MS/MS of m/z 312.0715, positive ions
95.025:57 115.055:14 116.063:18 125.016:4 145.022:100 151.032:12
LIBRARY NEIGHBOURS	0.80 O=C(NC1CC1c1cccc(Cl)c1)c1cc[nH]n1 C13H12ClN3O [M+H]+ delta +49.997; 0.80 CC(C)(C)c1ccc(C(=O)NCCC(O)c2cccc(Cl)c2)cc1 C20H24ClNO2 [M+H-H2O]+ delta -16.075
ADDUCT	[M+H]+
NEUTRAL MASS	311.0637
FORMULA	C14H12ClF2N3O
FRAGMENTS	116.063 C4H7FN3+, 95.025 C4H3N2O+
SMILES	O=C(NC1CC1c1cccc(Cl)c1)c1ccn(C(F)F)n1
NAME	N-[(1R,2S)-2-(3-chlorophenyl)cyclopropyl]-1-(difluoromethyl)-1H-pyrazole-3-carboxamide
INSTRUMENT	Bruker timsTOF Pro 2
COLLISION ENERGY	40 eV
CCS	174.3
